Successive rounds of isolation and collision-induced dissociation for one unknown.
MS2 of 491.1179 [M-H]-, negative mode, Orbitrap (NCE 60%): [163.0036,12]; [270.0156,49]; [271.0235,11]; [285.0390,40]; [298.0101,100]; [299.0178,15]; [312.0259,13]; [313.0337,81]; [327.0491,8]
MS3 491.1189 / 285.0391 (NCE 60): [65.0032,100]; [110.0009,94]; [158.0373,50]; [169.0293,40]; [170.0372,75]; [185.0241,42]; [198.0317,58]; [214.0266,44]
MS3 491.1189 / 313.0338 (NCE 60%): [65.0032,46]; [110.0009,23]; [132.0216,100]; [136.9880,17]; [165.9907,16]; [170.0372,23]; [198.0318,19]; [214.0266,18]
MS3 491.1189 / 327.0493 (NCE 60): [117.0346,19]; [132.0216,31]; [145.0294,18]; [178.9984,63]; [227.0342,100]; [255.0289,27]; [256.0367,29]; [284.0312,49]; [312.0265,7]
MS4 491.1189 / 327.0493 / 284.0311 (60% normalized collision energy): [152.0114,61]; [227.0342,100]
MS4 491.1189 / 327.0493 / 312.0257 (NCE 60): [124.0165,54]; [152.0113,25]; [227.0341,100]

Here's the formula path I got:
C23H23O12-, minus C8H14O6 gives C15H9O6-
C23H23O12-, minus C7H14O5 gives C16H9O7-
C23H23O12-, minus C6H12O5 gives C17H11O7-, minus C2H3O gives C15H8O6-
C23H23O12-, minus C6H12O5 gives C17H11O7-, minus CH3 gives C16H8O7-
{"formula": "C23H24O12", "class": "Phenylpropanoids and polyketides > Flavonoids > Flavonoid glycosides", "name": "jaceoside", "smiles": "COc1cc(-c2cc(=O)c3c(O)c(OC)c(OC4OC(CO)C(O)C(O)C4O)cc3o2)ccc1O"}
